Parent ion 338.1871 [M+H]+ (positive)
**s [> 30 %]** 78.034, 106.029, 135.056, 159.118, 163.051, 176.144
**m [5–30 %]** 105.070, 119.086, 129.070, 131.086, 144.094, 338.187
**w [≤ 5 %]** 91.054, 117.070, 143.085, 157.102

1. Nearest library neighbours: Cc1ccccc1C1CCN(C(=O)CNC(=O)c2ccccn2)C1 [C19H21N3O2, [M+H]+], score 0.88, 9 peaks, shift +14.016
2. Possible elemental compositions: C20H23N3O2 (+2.4 ppm), C17H27N3O2S (-7.6 ppm), C13H28FN5S2 (+8.3 ppm); 30 CHNOPSFCl formulas within 10 ppm
3. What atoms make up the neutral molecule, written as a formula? C20H23N3O2
4. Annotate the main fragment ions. 176.144 C12H18N+, 135.056 C7H7N2O+, 78.034 C5H4N+
5. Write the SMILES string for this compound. Cc1ccc(C2CCCN2C(=O)CNC(=O)c2ccccn2)cc1C
6. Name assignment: N-{2-[2-(3,4-dimethylphenyl)pyrrolidin-1-yl]-2-oxoethyl}pyridine-2-carboxamide
7. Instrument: Bruker timsTOF Pro 2
8. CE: 20/40/60 eV combined
9. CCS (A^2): 180.5
